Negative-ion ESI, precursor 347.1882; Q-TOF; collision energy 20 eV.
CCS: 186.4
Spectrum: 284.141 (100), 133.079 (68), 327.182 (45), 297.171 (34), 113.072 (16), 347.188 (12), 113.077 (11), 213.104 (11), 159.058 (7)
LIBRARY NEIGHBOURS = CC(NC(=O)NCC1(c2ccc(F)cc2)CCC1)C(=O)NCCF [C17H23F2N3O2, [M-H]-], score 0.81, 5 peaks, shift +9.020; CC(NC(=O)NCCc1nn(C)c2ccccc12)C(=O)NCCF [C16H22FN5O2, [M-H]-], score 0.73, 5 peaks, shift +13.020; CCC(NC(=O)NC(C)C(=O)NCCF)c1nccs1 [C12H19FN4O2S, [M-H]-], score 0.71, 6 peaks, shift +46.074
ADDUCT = [M-H]-
FORMULA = C18H25FN4O2
SMILES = Cc1ccc2c(CCNC(=O)NC(C)C(=O)NCCF)cn(C)c2c1
